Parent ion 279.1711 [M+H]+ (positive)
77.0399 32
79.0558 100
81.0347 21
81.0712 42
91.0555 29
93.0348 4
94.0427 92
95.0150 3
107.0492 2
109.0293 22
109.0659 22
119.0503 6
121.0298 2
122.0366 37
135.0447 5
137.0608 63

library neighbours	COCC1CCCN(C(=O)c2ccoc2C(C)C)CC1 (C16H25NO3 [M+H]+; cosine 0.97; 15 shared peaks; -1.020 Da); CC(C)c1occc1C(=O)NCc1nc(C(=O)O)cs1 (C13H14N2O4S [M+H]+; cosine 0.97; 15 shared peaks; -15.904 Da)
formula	C15H22N2O3
smiles	CC(C)c1occc1C(=O)N1CCC(C(=O)N(C)C)C1
instrument	Bruker timsTOF Pro 2
collision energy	60 eV
ccs	163.3
